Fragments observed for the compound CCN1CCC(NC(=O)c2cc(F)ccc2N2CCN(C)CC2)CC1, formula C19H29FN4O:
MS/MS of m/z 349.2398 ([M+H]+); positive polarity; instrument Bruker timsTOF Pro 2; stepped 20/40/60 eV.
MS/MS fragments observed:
349.2404 100 C19H30FN4O+
86.0604 25 C4H8NO+
178.0667 18 C10H9FNO+
112.1131 14 C7H14N+
203.0986 13 C12H12FN2+
221.1088 9 C12H14FN2O+
164.0518 9 C9H7FNO+
150.0721 8 C9H9FN+
135.0489 7 C8H6FN+
162.0718 7 C10H9FN+
192.0819 6 C11H11FNO+
164.0879 4 C10H11FN+
148.0561 4 C9H7FN+
136.0554 4 C8H7FN+
109.0455 3 C7H6F+
149.0621 3 C9H8FN+
CCS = 184.1
